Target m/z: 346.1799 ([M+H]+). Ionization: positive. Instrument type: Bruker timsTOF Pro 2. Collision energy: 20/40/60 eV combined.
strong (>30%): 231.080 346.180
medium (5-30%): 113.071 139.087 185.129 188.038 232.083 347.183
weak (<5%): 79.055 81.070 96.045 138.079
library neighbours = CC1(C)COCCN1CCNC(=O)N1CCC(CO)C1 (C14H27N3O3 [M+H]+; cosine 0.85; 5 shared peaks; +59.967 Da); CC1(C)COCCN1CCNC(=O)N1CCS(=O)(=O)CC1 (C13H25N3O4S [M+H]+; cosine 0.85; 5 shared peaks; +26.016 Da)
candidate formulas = C15H24F5NO2 (-0.3 ppm), C15H27N3O4S (+1.1 ppm), C12H28FN3O5S (-2.2 ppm), C13H29FNO6P (+2.8 ppm), C10H22F3N7O3 (-2.9 ppm); 46 CHNOPSFCl formulas within 10 ppm
formula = C15H27N3O4S
smiles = N(CCN1CCOCC1(C)C)C(=O)N1CC2CCS(=O)(=O)C2C1
